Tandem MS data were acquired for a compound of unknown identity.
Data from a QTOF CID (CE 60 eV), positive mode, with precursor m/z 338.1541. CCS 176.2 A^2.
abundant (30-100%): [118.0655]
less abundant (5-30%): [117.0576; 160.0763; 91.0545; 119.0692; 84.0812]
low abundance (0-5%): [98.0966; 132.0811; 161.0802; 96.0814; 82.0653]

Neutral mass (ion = [M+H]+): 338.1541 - 1.0073 = 337.1468 Da.
Taking C16H23N3O3S from the 47 candidates at 10 ppm (+2.4 ppm error, RDBE 7).
Peak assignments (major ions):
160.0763 C10H10NO+, loss of C6H14N2O2S
118.0655 C8H8N+, loss of C8H16N2O3S
117.0576 C8H7N+, loss of C8H17N2O3S
91.0545 C7H7+, loss of C9H17N3O3S; benzyl/tropylium
84.0812 C5H10N+, loss of C11H14N2O3S; tetrahydropyridinium (piperidine type)
Structure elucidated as CC(=O)N1CCc2ccc(S(=O)(=O)N3CCCCC3CN)cc21; its formula is C16H23N3O3S.
